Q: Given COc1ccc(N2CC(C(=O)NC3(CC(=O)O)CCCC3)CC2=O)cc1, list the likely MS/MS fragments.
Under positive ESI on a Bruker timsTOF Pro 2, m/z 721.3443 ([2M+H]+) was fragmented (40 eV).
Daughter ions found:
Low abundance [0-5%]: m/z 208.0975 [C11H14NO3+]
Less abundant [5-30%]: m/z 136.0774 [C8H10NO+] 235.1079 [C12H15N2O3+] 217.0968 [C12H13N2O2+] 226.1092 [C11H16NO4+]
Abundant [30-100%]: m/z 361.1762 [C19H25N2O5+]
